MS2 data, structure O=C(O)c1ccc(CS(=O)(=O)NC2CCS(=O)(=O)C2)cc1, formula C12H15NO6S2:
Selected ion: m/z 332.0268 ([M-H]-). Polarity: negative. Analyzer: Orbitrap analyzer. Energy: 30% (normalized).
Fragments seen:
63.9620 [24] [O2S-]
78.9855 [100] [CH3O2S-]
79.9808 [6] [H2NO2S-]
104.9887 [7] [C2H3NO2S-]
116.0174 [4] [C4H6NOS-]
135.0451 [8] [C8H7O2-]
144.0817 [9]
170.0281 [41] [C7H8NO2S-]
188.0716 [4]
196.9828 [8] [C4H7NO4S2-]
197.9900 [12] [C4H8NO4S2-]
211.9699 [7]
214.0182 [69] [C8H8NO4S-]
240.0341 [11] [C10H10NO4S-]
252.0343 [50] [C11H10NO4S-]
332.0286 [13] [C12H14NO6S2-]
